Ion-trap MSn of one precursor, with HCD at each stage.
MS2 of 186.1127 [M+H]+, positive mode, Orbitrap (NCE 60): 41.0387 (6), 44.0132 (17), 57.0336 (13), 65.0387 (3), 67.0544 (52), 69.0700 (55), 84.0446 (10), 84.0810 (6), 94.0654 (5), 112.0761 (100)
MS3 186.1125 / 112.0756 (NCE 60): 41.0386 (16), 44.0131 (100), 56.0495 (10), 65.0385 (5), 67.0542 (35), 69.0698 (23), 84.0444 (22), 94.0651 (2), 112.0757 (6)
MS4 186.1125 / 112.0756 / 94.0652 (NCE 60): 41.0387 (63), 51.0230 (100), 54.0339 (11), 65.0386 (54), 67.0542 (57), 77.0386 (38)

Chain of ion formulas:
C9H16NO3+, minus C3H6O2 gives C6H10NO+, minus H2O gives C6H8N+
From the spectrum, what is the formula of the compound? C9H15NO3
Structure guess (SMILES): CCC(=O)NC1CCC(C(=O)O)C1
